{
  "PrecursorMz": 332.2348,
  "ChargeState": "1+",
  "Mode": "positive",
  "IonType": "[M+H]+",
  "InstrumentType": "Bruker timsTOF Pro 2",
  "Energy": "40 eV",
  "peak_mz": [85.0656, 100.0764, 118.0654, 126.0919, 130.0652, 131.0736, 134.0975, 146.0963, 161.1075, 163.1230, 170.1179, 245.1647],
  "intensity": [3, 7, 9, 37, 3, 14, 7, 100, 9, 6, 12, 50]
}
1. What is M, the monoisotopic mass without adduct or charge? 331.2260
2. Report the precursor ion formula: C19H30N3O2+
3. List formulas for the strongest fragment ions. 245.1647 C15H21N2O+; 170.1179 C9H16NO2+; 146.0963 C10H12N+; 131.0736 C9H9N+; 126.0919 C7H12NO+
4. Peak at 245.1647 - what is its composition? C15H21N2O+
5. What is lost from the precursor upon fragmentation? C4H9NO (morpholine) to 245.1647
6. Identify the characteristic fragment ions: 100.0764 = methylene-morpholinium
7. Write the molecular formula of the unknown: C19H29N3O2
8. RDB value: 7
9. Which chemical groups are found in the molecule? amide, tertiary amine, aniline nitrogen, benzene ring, morpholine
10. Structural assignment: CN1CCN(C(=O)CCCCN2CCOCC2)Cc2ccccc21
